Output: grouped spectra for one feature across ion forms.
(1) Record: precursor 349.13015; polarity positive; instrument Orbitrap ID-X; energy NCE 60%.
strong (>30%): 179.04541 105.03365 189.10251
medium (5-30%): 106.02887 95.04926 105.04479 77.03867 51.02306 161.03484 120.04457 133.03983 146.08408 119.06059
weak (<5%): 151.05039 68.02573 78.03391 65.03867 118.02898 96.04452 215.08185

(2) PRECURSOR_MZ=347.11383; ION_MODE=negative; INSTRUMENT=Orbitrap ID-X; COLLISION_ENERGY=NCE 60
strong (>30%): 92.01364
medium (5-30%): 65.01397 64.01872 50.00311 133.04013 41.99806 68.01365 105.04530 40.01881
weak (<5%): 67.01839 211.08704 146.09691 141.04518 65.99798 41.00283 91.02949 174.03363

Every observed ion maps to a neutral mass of 348.1229 from 349.13015 as [M+H]+, 348.1211 from 347.11383 as [M-H]-.
{"formula": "C19H16N4O3", "fragments": "from the [M-H]- precursor, 133.04013 C7H5N2O-; 65.01397 C3HN2-; 64.01872 C4H2N-; 50.00311 C3N-; 41.99806 CNO-", "smiles": "Cc1nc(-c2cccc(NC(=O)c3cc(-c4ccco4)[nH]n3)c2)oc1C"}
